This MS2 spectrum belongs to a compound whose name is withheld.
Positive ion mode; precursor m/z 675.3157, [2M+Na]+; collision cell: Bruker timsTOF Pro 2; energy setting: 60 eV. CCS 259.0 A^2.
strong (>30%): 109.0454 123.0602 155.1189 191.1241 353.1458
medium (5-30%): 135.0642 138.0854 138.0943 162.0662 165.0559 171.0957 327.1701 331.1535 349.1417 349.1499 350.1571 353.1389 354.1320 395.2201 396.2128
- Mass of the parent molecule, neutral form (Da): 326.1630
- Suggest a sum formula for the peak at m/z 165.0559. C9H9O3+
- Deduce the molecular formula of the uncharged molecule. C19H22N2O3
- rdbe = 10
- Output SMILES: COc1cc(OC)cc(C(=O)N2CCC(Nc3ccccc3)C2)c1
